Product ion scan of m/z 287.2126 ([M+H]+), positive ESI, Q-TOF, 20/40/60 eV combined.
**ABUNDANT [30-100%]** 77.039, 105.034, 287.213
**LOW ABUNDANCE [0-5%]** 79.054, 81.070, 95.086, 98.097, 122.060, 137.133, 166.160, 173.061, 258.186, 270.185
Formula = C18H26N2O
Smiles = O=C(c1ccccc1)N1CCCCCC1C1CCNCC1
